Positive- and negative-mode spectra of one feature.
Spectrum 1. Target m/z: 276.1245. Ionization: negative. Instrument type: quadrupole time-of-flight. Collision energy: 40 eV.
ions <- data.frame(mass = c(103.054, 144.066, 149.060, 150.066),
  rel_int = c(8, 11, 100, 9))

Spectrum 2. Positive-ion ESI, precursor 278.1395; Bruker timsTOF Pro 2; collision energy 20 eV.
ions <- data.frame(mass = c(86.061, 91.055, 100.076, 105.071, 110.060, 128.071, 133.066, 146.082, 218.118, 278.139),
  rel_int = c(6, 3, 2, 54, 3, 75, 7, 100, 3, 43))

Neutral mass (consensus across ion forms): 277.1318 from 276.1245 as [M-H]-, 277.1322 from 278.1395 as [M+H]+
FORMULA	C15H19NO4
FRAGMENTS	from the [M+H]+ precursor, 146.082 C6H12NO3+; 133.066 C9H9O+; 128.071 C6H10NO2+; 105.071 C8H9+; 86.061 C4H8NO+
SMILES	O=C(O)CC1CN(C(=O)CCc2ccccc2)CCO1
